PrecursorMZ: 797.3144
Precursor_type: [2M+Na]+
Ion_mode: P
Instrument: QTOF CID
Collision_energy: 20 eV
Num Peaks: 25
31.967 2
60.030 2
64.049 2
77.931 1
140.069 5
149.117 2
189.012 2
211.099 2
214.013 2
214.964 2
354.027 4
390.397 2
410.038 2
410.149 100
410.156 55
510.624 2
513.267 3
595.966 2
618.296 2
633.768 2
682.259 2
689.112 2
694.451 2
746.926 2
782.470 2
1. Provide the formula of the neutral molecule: C20H25N3O3S
2. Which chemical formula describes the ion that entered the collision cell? C40H50N6NaO6S2+
3. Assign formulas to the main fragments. 140.069 C5H11NNaO2+
4. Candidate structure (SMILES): CC1CN(C(=O)OC(C)(C)C)CCN1C(=O)c1nc(-c2ccccc2)cs1
